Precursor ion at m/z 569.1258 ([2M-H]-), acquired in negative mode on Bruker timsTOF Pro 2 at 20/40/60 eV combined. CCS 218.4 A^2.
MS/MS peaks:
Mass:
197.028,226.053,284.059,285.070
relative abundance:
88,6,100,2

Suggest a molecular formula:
C12H15NO5S
Compound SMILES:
CC1Cc2cc(S(=O)(=O)N(C)CC(=O)O)ccc2O1
